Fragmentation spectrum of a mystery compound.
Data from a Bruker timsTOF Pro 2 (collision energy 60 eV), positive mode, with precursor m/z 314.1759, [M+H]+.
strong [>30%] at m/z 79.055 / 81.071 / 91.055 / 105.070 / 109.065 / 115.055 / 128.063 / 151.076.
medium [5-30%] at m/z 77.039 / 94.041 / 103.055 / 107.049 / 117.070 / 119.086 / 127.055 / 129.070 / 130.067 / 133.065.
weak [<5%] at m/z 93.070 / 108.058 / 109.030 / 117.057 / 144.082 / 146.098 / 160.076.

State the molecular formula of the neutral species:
C19H23NO3
Structural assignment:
c1(C(C)C)cc(C(=O)N2CCc3ccccc3C2CO)c(C)o1
